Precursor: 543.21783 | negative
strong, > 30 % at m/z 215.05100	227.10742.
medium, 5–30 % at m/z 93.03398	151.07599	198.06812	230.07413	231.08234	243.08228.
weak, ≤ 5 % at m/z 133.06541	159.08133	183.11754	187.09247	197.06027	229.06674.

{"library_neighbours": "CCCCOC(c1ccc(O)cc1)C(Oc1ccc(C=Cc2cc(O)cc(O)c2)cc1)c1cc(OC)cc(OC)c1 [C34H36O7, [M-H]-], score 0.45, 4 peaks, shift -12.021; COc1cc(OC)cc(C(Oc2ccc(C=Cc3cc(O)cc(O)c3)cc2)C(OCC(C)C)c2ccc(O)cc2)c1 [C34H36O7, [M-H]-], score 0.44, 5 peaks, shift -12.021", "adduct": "[M-H]-", "candidate_formulas": "C21H33F5N6O3S (-0.7 ppm), C16H34ClF5N10OS (+0.8 ppm), C33H33FO6 (-1.9 ppm); 221 CHNOPSFCl formulas within 5 ppm", "formula": "C33H33FO6", "groups": "carboxylic acid, phenol, benzene ring, aryl fluoride", "smiles": "CCCc1c(OCCCOc2cc(O)c(-c3ccc(F)cc3)cc2CC)cccc1Oc1ccccc1C(=O)O", "name": "Etalocib", "instrument": "Orbitrap ID-X", "collision_energy": "NCE 60%"}
